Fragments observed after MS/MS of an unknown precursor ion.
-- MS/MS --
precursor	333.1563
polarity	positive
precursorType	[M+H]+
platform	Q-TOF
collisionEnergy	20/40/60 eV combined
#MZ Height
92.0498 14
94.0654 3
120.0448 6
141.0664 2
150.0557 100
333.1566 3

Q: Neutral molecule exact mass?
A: 332.1485
Q: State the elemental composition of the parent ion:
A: C16H21N4O4+
Q: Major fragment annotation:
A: 150.0557 C8H8NO2+; 120.0448 C7H6NO+; 92.0498 C6H6N+
Q: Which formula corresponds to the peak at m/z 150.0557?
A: C8H8NO2+
Q: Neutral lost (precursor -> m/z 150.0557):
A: C8H13N3O2
Q: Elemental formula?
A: C16H20N4O4
Q: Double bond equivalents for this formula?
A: 9
Q: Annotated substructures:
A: amide; methoxy; pyridine; morpholine
Q: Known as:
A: (2R,6R)-4-(2-methoxy-6-methylpyridine-3-carbonyl)-2-methyl-6-(3-methyl-1,2,4-oxadiazol-5-yl)morpholine
Q: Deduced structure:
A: COc1nc(C)ccc1C(=O)N1CC(C)OC(c2nc(C)no2)C1
